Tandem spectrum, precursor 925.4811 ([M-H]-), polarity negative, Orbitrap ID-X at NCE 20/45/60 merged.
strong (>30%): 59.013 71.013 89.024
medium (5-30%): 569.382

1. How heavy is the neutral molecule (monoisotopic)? 926.4875
2. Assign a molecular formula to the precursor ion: C47H73O18-
3. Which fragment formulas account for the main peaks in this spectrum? 89.024 C3H5O3-, 71.013 C3H3O2-, 59.013 C2H3O2-
4. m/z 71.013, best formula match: C3H3O2-
5. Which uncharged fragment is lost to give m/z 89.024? C44H68O15
6. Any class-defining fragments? 59.013 = acetate or sugar cross-ring ion
7. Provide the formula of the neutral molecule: C47H74O18
8. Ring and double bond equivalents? 11
9. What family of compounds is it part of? Organic oxygen compounds / Organooxygen compounds
10. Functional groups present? carboxylic acid; ester; alcohol; glycoside
11. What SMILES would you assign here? CC1(C)CCC2(C(=O)O)CCC3(C)C(=CCC4C5(C)CCC(OC6OC(C(=O)OC7OC(CO)C(O)C(O)C7O)C(OC7OC(CO)C(O)C7O)C(O)C6O)C(C)(C)C5CCC43C)C2C1
12. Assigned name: Chikusetsusaponin-Ib
